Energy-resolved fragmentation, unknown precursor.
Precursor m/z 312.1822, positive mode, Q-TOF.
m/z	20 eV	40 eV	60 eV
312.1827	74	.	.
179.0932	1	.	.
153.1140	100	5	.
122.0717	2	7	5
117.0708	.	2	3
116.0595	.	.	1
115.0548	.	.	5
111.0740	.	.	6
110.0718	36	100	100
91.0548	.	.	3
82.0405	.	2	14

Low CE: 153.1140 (C7H13N4+) most intense. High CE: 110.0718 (C5H8N3+) most intense.
Q: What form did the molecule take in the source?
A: [M+H]+
Q: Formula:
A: C17H21N5O
Q: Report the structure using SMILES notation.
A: C=C(CNC(=O)N(C)Cc1nnc2n1CCC2)c1ccccc1
